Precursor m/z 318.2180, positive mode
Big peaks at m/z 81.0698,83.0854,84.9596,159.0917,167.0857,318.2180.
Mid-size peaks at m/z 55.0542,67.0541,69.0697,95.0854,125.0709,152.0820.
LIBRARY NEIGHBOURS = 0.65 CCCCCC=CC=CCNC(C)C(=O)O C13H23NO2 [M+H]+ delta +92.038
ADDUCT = [M+H]+
NEUTRAL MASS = 317.2103
FORMULA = C18H27N3O2
FRAGMENTS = 159.0917 C10H11N2+; 152.0820 C7H10N3O+; 125.0709 C6H9N2O+; 95.0854 C7H11+; 83.0854 C6H11+; 81.0698 C6H9+; 67.0541 C5H7+; 55.0542 C4H7+
SMILES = C(CCC)C1CCC(c2nc(C#N)c(N3CCOCC3)o2)CC1
INSTRUMENT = Orbitrap ID-X
COLLISION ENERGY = NCE 45%
